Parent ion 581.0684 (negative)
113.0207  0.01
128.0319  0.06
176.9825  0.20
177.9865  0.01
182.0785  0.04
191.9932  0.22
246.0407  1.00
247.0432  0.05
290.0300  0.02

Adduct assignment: [2M-H]-
Neutral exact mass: 291.0377
Elemental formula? C11H11F2NO4S
Formula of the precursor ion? C22H21F4N2O8S2-
SMILES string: c1c(F)cc(F)cc1S(=O)(=O)N1CCC(C(=O)O)C1
Instrument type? Bruker timsTOF Pro 2
Collision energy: 60 eV
Collision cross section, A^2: 210.0
